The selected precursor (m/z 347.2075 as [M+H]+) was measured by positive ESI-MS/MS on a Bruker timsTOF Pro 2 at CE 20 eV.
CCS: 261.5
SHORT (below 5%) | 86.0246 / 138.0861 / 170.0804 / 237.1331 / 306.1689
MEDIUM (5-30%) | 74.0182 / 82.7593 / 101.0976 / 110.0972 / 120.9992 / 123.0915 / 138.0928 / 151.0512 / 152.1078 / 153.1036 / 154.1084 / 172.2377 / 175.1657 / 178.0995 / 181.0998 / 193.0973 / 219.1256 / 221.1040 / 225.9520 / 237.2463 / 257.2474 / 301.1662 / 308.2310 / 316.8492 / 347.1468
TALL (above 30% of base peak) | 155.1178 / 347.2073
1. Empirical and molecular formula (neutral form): C18H26N4O3
2. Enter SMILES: C(Cc1cccc(C(=O)NC)c1)NC(=O)N1CCN2CCOCC2C1
3. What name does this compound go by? N-{2-[3-(methylcarbamoyl)phenyl]ethyl}-octahydropyrazino[2,1-c][1,4]oxazine-8-carboxamide
